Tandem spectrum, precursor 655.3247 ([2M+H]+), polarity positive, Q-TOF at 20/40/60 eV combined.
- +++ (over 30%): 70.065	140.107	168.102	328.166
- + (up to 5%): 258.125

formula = C18H21N3O3
diagnostic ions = 70.065 = pyrrolinium (proline/pyrrolidine immonium)
smiles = C1CCC(C(=O)Nc2cccc(-c3ncco3)c2)N1C(=O)C(C)C
